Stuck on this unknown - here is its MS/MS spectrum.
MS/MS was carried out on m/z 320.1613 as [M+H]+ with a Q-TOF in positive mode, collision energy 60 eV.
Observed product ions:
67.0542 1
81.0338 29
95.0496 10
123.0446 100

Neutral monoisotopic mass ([M+H]+): 320.1613 - 1.0073 = 319.1540 Da
Of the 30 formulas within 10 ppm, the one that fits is C16H21N3O4 (+2.6 ppm, RDBE 8).
Explaining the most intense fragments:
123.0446 C7H7O2+, loss of C9H15N3O2
95.0496 C6H7O+, loss of C10H15N3O3
81.0338 C5H5O+, loss of C11H17N3O3
Substructures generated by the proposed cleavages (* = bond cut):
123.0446 *C(=O)c1cc(C)oc1C
95.0496 *c1cc(C)oc1C
Everything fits Cc1cc(C(=O)N2CCOC(c3nnc(C(C)C)o3)C2)c(C)o1, a C16H21N3O4 molecule.
